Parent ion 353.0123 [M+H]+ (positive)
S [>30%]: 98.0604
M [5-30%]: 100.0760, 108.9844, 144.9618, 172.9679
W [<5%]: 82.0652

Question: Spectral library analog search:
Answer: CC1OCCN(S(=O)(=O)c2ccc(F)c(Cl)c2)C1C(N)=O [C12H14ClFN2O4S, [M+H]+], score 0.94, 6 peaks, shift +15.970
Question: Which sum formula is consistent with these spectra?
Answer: C12H14Cl2N2O4S
Question: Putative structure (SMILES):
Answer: CC1OCCN(S(=O)(=O)c2cccc(Cl)c2Cl)C1C(N)=O
Question: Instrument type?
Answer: Bruker timsTOF Pro 2
Question: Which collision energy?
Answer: 60 eV
Question: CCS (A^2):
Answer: 166.5
